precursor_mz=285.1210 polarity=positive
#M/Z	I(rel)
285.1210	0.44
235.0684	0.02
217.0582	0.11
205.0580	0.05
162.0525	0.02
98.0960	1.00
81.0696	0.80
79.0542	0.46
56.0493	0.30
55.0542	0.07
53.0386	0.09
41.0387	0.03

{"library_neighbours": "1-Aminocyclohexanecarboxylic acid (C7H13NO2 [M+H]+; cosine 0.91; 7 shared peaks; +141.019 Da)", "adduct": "[M+H-H2O]+", "candidate_formulas": "C9H23N2O7P (0.0 ppm), C14H17F3N2O2 (+0.3 ppm), C8H19FN4O7 (+1.7 ppm), C12H22N4OS2 (+2.6 ppm), C9H15FN8O3 (-2.7 ppm); 19 CHNOPSFCl formulas within 5 ppm", "formula": "C14H17F3N2O2", "fragments": "98.0960 C6H12N+; 81.0696 C6H9+; 79.0542 C6H7+", "smiles": "OC(CCNC(=O)Nc1cccc(C(F)(F)F)c1)C1CC1", "instrument": "Orbitrap ID-X", "collision_energy": "stepped or merged NCE 20/30/60"}
